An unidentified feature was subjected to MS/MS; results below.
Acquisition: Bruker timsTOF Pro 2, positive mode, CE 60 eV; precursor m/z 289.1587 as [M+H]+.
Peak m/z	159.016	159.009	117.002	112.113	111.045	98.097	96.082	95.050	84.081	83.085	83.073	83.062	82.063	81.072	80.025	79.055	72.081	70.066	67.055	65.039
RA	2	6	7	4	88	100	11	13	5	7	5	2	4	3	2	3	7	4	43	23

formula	C13H24N2O3S
smiles	Cc1cc(S(=O)(=O)N(C)CCC(N)C(C)C)c(C)o1
